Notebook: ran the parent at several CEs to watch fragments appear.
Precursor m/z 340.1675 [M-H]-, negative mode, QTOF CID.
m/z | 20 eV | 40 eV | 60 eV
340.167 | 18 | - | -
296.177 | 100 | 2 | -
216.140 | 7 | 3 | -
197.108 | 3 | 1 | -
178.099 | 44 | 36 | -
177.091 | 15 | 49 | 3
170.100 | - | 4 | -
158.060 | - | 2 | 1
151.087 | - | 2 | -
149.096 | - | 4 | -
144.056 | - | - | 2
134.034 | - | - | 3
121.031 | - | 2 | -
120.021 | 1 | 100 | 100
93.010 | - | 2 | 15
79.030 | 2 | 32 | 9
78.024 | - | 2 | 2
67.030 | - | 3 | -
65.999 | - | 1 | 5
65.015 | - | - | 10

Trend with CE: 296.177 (C18H22N3O-) dominant early, 120.021 (C5H2N3O-) dominant late.
1. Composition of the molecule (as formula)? C19H23N3O3
2. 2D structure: Cc1cccc(C)c1CN(CC(C)C)C(=O)c1cnc(C(=O)O)cn1
